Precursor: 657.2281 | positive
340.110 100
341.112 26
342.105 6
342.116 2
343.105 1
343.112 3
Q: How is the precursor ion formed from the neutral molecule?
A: [2M+Na]+
Q: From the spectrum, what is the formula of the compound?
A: C16H19N3O2S
Q: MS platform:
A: Bruker timsTOF Pro 2
Q: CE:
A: 40 eV
Q: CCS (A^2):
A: 244.6
